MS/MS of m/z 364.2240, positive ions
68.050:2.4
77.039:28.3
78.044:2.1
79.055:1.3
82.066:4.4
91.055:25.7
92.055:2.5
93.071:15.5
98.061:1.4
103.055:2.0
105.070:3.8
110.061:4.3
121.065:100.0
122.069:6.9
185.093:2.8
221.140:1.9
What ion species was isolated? [M+H]+
Give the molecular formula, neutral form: C19H29N3O4
What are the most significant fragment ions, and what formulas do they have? 121.065 C8H9O+, 93.071 C7H9+, 91.055 C7H7+, 82.066 C5H8N+, 77.039 C6H5+
functional_groups: amide, alcohol, urea, benzene ring, pyrrolidine
What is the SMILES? CNC(=O)CC1CN(C(=O)NCc2ccc(C)cc2OC(C)C)CC1O
Which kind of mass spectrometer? Bruker timsTOF Pro 2
Collision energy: 60 eV
Collision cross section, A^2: 192.7
